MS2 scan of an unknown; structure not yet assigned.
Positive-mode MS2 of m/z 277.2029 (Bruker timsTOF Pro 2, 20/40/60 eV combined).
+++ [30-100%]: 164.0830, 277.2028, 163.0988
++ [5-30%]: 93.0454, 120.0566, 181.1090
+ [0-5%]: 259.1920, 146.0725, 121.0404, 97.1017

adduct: [M+H]+
neutral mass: 276.1950
precursor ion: C15H25N4O+
fragments: 259.1920 C15H23N4+, 181.1090 C8H13N4O+, 164.0830 C8H10N3O+, 163.0988 C8H11N4+, 120.0566 C6H6N3+, 93.0454 C5H5N2+
neutral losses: H2O (water) to 259.1920
formula: C15H24N4O
rdbe: 6
groups: amide, secondary amine, pyrimidine
smiles: Cc1nccc(C(=O)NCCNC2CCCCCC2)n1
